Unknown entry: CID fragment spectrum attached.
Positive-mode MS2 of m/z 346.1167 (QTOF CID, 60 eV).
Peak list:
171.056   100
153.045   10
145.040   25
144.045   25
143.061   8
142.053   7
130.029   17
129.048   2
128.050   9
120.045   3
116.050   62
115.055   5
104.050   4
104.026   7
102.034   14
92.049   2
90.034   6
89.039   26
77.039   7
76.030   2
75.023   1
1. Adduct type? [M+H]+
2. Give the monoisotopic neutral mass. 345.1089
3. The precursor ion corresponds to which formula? C18H15F3N3O+
4. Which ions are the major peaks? 171.056 C10H7N2O+; 153.045 C10H5N2+; 143.061 C9H7N2+; 130.029 C8H4NO+; 128.050 C9H6N+; 116.050 C8H6N+; 102.034 C7H4N+; 89.039 C7H5+
5. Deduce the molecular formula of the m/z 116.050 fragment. C8H6N+
6. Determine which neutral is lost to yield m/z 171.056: C8H8F3N
7. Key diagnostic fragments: 77.039 = phenyl
8. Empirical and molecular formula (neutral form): C18H14F3N3O
9. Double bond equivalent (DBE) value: 12
10. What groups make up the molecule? amide; benzene ring; pyrazole; trifluoromethyl
11. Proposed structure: O=C(NCc1cccc(C(F)(F)F)c1)c1ccccc1-n1cccn1
